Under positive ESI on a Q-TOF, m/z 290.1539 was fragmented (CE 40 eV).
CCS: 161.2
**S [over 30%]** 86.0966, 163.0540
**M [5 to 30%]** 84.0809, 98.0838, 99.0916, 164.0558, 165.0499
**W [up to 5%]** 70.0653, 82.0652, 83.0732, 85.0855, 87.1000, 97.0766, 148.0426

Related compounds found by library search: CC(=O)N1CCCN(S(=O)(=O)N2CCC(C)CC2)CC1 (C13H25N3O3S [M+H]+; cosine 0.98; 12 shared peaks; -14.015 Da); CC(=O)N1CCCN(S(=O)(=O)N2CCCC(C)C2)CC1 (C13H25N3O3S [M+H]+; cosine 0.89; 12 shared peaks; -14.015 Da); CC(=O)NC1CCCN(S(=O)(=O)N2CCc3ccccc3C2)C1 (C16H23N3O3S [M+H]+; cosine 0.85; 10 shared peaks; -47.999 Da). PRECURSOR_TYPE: [M+H]+. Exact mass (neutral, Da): 289.1460. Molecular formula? C12H23N3O3S. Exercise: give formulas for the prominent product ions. 163.0540 C5H11N2O2S+, 99.0916 C5H11N2+, 98.0838 C5H10N2+, 86.0966 C5H12N+, 84.0809 C5H10N+, 82.0652 C5H8N+. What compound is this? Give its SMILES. CC(=O)N1CCCN(S(=O)(=O)N2CCCCC2)CC1.
